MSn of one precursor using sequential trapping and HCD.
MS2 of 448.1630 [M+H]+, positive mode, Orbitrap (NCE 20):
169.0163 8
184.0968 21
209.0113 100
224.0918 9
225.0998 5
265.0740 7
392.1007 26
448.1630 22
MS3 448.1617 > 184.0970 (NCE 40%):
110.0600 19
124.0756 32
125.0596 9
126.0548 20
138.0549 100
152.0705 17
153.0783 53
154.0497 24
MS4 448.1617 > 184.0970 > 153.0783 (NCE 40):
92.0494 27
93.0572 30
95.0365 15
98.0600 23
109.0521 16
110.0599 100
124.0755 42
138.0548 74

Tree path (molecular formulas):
C22H27ClN3O5+ -(C13H13ClN2O2)-> C9H14NO3+ -(CH3O)-> C8H11NO2+
Question: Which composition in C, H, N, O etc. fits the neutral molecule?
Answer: C22H26ClN3O5
Question: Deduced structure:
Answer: COc1cc(NC(=O)Cn2c3ccc(Cl)cc3c(=O)n2C(C)(C)C)cc(OC)c1OC
